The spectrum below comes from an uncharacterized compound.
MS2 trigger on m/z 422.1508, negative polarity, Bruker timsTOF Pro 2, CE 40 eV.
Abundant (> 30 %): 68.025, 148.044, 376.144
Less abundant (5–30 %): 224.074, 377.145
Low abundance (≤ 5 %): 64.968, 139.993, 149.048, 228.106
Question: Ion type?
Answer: [M+HCOO]-
Question: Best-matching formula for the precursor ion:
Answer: C18H24N5O5S-
Question: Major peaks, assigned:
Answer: 376.144 C17H22N5O3S-; 224.074 C11H14NO2S-; 148.044 C5H10NO2S-; 68.025 C2H2N3-
Question: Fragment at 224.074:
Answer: C11H14NO2S-
Question: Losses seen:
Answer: CH2O2 (formic acid from the adduct) to 376.144
Question: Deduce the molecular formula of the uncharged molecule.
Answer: C17H23N5O3S
Question: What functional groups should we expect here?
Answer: amide; sulfonamide; benzene ring; piperidine
Question: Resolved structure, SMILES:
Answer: C1CCCCN1S(=O)(=O)c1cccc(C(=O)NCCCn2cncn2)c1
